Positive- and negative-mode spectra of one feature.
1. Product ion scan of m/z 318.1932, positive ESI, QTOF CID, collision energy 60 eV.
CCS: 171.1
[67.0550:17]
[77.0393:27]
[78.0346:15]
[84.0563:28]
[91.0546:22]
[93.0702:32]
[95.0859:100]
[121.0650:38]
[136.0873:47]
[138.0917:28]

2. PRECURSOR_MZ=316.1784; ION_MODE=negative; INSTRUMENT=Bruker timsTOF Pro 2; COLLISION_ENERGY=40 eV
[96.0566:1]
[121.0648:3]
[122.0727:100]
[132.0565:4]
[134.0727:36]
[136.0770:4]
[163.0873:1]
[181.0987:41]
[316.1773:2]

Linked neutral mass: 317.1859 from 318.1932 as [M+H]+, 317.1857 from 316.1784 as [M-H]-
Question: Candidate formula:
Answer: C16H23N5O2
Question: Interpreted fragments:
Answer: from the [M-H]- precursor, 181.0987 C9H13N2O2-; 136.0770 C8H10NO-; 134.0727 C7H8N3-; 132.0565 C7H6N3-; 122.0727 C6H8N3-
Question: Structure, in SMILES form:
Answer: Cc1nc(C2CCCN2C(=O)C23CCCCC2NC(=O)C3)n[nH]1
